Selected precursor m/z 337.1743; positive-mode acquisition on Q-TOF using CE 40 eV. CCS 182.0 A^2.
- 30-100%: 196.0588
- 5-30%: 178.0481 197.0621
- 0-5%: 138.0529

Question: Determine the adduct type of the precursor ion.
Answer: [M+H]+
Question: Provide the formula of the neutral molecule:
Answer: C15H23F3N2O3
Question: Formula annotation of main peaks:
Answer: 196.0588 C7H9F3NO2+, 178.0481 C7H7F3NO+
Question: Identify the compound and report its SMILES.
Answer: O=C(CN1CC(C(=O)O)C(C(F)(F)F)C1)NCC1CCCCC1
